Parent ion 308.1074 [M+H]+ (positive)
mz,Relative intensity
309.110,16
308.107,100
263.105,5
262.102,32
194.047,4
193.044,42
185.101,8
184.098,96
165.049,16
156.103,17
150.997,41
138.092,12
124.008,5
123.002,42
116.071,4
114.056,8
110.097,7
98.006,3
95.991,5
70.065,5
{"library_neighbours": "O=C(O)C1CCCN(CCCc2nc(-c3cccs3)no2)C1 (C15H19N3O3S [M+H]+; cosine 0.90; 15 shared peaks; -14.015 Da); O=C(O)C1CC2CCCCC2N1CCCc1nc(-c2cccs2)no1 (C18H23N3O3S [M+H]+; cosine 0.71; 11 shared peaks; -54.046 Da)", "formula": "C14H17N3O3S", "diagnostic_ions": "70.065 = pyrrolinium (proline/pyrrolidine immonium)", "name": "(2R)-1-{3-[3-(thiophen-2-yl)-1,2,4-oxadiazol-5-yl]propyl}pyrrolidine-2-carboxylic acid", "smiles": "O=C(O)C1CCCN1CCCc1nc(-c2cccs2)no1", "instrument": "Bruker timsTOF Pro 2", "collision_energy": "20/40/60 eV combined", "ccs": "165.1"}
